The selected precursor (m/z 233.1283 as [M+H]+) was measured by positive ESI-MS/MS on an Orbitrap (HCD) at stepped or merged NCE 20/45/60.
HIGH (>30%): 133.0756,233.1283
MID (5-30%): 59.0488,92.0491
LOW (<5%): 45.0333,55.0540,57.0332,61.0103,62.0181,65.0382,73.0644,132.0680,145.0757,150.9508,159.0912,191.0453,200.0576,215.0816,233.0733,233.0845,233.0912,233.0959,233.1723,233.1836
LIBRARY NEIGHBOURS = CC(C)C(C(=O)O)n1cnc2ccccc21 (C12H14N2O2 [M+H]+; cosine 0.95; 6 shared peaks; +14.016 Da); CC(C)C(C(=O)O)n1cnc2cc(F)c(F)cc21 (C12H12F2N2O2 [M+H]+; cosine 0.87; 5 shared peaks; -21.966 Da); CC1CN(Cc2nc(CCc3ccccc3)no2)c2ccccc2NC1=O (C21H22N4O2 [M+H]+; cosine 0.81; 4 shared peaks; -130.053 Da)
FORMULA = C13H16N2O2
FRAGMENTS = 133.0756 C8H9N2+, 65.0382 C5H5+, 59.0488 C3H7O+, 55.0540 C4H7+
SMILES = Cc1nc2ccccc2n1C(C(=O)O)C(C)C
NAME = 3-methyl-2-(2-methyl-1H-1,3-benzodiazol-1-yl)butanoic acid
